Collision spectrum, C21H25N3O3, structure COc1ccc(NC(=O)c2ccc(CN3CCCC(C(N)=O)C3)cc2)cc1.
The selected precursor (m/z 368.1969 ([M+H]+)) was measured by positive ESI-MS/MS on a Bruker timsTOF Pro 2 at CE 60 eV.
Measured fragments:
strong (>30%): 122.061 [C7H8NO+] 90.047 [C7H6+] 118.042
medium (5-30%): 89.039 [C7H5+] 197.091 212.108 [C14H14NO+] 95.050 [C6H7O+] 154.076 [C12H10+]
